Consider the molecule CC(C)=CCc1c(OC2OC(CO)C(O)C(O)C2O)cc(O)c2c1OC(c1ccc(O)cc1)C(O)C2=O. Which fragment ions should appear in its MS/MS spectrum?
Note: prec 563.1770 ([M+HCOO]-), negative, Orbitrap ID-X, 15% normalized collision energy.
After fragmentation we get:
355.116 = 100
517.170 = 19 [C26H29O11-]
